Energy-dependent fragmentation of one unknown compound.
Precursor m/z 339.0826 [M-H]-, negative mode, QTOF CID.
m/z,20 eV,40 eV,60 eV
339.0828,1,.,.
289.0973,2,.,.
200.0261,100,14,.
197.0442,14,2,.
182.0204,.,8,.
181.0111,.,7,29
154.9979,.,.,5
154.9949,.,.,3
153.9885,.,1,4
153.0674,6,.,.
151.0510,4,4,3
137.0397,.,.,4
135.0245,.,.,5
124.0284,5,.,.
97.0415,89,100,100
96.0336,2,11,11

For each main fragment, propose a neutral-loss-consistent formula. 200.0261 C7H8N2O3S-, 197.0442 C10H10FOS-
Which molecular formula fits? C15H17FN2O4S
Compound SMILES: S(=O)(Cc1ccc(OC)c(F)c1)C(C)C(=O)Nc1cc(C)no1
Common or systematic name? 2-[(3-fluoro-4-methoxyphenyl)methanesulfinyl]-N-(3-methyl-1,2-oxazol-5-yl)propanamide
